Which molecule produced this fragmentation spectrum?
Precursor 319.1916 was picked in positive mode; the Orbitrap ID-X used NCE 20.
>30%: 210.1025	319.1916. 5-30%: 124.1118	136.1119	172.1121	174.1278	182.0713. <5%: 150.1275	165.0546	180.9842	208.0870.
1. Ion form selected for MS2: [M+H]+
2. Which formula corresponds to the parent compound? C20H22N4
3. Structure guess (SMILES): C1CC2CN(C3CN(c4cc(C#N)c5ccccc5n4)C3)CC2C1
